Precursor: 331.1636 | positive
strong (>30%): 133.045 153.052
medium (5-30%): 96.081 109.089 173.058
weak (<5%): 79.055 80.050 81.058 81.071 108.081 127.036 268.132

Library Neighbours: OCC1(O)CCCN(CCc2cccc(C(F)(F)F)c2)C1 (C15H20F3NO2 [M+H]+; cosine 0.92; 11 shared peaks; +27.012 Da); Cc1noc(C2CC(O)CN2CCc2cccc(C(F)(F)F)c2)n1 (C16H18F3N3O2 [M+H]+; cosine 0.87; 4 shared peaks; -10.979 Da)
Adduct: [M+H]+
Candidate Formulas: C16H21F3N2O2 (+2.5 ppm), C16H24F2N2OS (-4.3 ppm), C18H22N2O4 (-4.9 ppm), C14H29F2O2PS (-9.3 ppm); 47 CHNOPSFCl formulas within 10 ppm
Formula: C16H21F3N2O2
Fragments: 268.132 C15H17F3N+, 173.058 C9H8F3+, 109.089 C7H11N+, 96.081 C6H10N+
Rdbe: 6
Groups: amide, alcohol, tertiary amine, benzene ring, piperidine, trifluoromethyl
Smiles: NC(=O)CC1(O)CCCN(CCc2cccc(C(F)(F)F)c2)C1
Instrument: Bruker timsTOF Pro 2
Collision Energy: 60 eV
Ccs: 169.7
